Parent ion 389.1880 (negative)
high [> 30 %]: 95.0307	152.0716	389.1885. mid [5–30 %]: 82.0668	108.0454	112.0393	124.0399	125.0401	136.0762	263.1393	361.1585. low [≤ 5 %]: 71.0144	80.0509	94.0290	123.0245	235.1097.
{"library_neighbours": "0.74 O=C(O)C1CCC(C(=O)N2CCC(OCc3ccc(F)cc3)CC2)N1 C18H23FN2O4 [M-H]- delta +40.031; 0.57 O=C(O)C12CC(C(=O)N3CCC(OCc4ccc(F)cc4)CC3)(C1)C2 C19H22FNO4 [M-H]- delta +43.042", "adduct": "[M-H]-", "formula": "C21H27FN2O4", "fragments": "152.0716 C8H10NO2-; 136.0762 C8H10NO-; 95.0307 C6H4F-", "smiles": "O=C(O)C1CCC(C(=O)N2CCC(OCc3ccc(F)cc3)CC2)N1C1CC1", "name": "1-cyclopropyl-5-{4-[(4-fluorophenyl)methoxy]piperidine-1-carbonyl}pyrrolidine-2-carboxylic acid", "instrument": "Bruker timsTOF Pro 2", "collision_energy": "40 eV", "ccs": "198.8"}
